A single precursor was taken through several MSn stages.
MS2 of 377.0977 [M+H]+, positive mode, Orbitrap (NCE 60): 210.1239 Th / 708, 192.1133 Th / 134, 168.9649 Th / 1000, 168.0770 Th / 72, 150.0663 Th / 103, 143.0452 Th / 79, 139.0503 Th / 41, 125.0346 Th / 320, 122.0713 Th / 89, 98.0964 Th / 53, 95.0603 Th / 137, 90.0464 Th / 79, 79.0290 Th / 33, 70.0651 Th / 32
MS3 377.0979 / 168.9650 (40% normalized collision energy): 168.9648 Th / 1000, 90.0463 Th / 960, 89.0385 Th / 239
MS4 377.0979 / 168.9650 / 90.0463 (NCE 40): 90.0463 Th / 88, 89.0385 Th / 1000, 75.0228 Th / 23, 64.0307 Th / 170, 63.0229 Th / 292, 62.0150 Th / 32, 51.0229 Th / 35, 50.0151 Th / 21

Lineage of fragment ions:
C17H22BrN4O+, minus C10H16N4O gives C7H6Br+, minus Br gives C7H6+
1. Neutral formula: C17H21BrN4O
2. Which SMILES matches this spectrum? CCCN1CCn2cc(C(=O)NCc3ccc(Br)cc3)nc2C1
3. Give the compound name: N-[(4-BROMOPHENYL)METHYL]-7-PROPYL-5H,6H,7H,8H-IMIDAZO[1,2-A]PYRAZINE-2-CARBOXAMIDE
